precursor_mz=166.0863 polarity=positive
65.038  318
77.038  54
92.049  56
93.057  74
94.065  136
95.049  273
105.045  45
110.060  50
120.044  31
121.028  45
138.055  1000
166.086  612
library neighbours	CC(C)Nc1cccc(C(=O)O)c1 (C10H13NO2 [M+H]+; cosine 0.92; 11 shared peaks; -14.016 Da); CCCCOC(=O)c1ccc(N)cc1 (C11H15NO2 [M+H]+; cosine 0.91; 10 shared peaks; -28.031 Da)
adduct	[M+H]+
neutral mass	165.0790
formula	C9H11NO2
neutral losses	C2H4 (ethylene) to 138.055
groups	ester; aniline nitrogen; benzene ring
smiles	CCOC(=O)c1cccc(N)c1
name	Ethyl 3-aminobenzoate
instrument	Orbitrap ID-X
collision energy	NCE 20/30/60 merged
